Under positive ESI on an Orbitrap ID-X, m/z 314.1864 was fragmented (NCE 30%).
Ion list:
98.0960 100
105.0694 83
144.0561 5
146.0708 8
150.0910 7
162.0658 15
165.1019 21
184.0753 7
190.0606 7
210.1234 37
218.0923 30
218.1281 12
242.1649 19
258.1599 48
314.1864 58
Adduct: [M+H]+
Formula: C18H23N3O2
Smiles: CCOC(=O)c1nc(NC2CCCCCC2)c2ccccc2n1
